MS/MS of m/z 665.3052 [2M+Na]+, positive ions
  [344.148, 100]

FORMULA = C17H23NO5
PRECURSOR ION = C34H46N2NaO10+
INSTRUMENT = Bruker timsTOF Pro 2
COLLISION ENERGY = 40 eV
CCS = 238.9
